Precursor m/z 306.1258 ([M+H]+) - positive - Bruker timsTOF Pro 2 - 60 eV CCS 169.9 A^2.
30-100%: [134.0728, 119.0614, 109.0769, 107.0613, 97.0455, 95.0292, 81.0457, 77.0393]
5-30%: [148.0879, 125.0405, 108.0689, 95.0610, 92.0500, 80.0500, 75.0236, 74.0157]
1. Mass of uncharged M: 305.1176
2. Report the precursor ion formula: C15H17FN3O3+
3. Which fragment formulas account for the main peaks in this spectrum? 125.0405 C7H6FO+; 97.0455 C6H6F+; 95.0292 C6H4F+; 92.0500 C6H6N+; 80.0500 C5H6N+
4. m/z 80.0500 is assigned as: C5H6N+
5. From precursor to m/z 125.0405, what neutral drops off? C8H11N3O2
6. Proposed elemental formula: C15H16FN3O3
7. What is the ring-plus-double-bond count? 9
8. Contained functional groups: amide; benzene ring; pyrazole; aryl fluoride
9. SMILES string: O(CC(=O)NC1CCOC1c1ccn[nH]1)c1ccccc1F
